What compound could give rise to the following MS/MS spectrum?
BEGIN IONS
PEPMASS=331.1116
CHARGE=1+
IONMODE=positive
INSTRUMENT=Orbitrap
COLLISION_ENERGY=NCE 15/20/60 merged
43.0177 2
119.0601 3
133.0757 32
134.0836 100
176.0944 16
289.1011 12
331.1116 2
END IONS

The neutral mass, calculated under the [M+H]+ assumption, is 331.1116 - 1.0073 = 330.1043 Da.
5 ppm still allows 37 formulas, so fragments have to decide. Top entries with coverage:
C10H18N8OS2 -0.5 ppm, 100%
C15H12F2N6O +0.8 ppm, 100%
C17H18N2O3S +1.5 ppm, 100%
Coverage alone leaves C17H18N2O3S and C10H18N8OS2 tied. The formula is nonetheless C17H18N2O3S (+1.5 ppm, RDBE 10).
Annotated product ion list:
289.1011 C15H17N2O2S+, loss of ketene (C2H2O)
176.0944 C10H12N2O+, loss of C7H7O2S
134.0836 C8H10N2+, loss of C9H9O3S
133.0757 C8H9N2+, loss of C9H10O3S
Explained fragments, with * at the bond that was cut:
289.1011 *N1CCN(S(=O)(=O)c2ccc(C)cc2)c2ccccc21
176.0944 *N1CCN(C(C)=O)c2ccccc21
134.0836 *N1CCN(*)c2ccccc21
133.0757 *N1CCN(*)c2ccccc21
Final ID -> CC(=O)N1CCN(S(=O)(=O)c2ccc(C)cc2)c2ccccc21 | C17H18N2O3S
